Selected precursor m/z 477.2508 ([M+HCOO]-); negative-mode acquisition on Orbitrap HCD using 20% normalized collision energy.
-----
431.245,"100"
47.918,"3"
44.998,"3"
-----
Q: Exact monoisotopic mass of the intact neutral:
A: 432.2525
Q: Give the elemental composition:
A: C26H32N4O2
Q: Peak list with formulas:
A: 431.245 C26H31N4O2-
Q: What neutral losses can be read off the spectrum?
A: CH2O2 (formic acid from the adduct) to 431.245
Q: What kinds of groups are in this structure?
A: amide, tertiary amine, benzene ring, indole, piperidine
Q: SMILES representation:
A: Cc1cc(C)cc(NC(=O)CN2CCC(C(=O)NCCc3c[nH]c4ccccc34)CC2)c1
